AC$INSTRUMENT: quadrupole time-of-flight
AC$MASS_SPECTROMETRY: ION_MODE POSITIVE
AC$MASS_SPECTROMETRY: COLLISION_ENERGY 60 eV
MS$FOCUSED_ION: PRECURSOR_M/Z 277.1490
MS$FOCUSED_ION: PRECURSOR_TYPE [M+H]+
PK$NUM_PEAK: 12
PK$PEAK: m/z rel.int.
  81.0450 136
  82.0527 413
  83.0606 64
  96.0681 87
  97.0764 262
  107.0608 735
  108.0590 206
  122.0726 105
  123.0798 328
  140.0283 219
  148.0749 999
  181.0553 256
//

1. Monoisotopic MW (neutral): 276.1409
2. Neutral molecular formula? C14H20N4S
3. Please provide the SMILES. C1(C)(C)CCCC1Sc1nnc2cc(C)nc(C)n12
4. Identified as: 3-[(2,2-dimethylcyclopentyl)sulfanyl]-5,7-dimethyl-[1,2,4]triazolo[4,3-c]pyrimidine
